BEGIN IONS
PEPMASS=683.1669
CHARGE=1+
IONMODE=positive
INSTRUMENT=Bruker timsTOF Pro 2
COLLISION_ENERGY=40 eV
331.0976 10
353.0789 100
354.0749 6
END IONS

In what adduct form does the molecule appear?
[2M+Na]+
Formula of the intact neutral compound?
C13H18N2O6S
